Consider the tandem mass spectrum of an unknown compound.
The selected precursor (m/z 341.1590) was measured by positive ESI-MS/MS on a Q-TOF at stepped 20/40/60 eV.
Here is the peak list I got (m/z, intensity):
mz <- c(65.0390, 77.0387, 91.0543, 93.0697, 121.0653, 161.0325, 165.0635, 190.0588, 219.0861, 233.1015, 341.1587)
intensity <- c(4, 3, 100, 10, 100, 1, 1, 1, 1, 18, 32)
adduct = [M+H]+
neutral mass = 340.1511
precursor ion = C16H20F3N4O+
diagnostic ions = 91.0543 = benzyl/tropylium, 77.0387 = phenyl
formula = C16H19F3N4O
rdbe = 8
groups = methoxy; aniline nitrogen; benzene ring; pyrimidine; trifluoromethyl
smiles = c1ccc(OC)c(CN(C)c2nc(N(C)C)cc(C(F)(F)F)n2)c1
